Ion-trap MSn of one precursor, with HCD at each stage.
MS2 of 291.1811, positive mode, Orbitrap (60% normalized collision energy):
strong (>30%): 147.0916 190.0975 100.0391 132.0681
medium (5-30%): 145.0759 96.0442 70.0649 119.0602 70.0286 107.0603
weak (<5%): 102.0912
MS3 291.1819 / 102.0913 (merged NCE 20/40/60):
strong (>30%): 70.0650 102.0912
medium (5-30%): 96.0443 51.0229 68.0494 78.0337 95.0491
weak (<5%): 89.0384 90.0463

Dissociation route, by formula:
C15H23N4O2+, minus C10H11N3O gives C5H12NO+
{"adduct": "[M+H]+", "formula": "C15H22N4O2", "smiles": "COC1CCN(C(=O)NC2CCN(c3ccccn3)C2)C1"}
